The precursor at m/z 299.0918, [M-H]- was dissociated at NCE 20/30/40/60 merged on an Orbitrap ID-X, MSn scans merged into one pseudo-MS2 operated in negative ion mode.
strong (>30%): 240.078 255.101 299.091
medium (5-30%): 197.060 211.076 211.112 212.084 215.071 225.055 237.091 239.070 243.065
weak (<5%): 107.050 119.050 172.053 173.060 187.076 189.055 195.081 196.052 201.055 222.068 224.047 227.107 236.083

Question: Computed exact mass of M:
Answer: 300.0998
Question: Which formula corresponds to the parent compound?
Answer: C17H16O5
Question: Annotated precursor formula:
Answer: C17H15O5-
Question: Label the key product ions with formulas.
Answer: 255.101 C16H15O3-; 243.065 C14H11O4-; 240.078 C15H12O3-
Question: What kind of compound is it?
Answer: Phenylpropanoids and polyketides > Depsides and depsidones
Question: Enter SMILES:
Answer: Cc1cc(O)c(C)c2c1Oc1c(C)c(O)cc(C)c1C(=O)O2
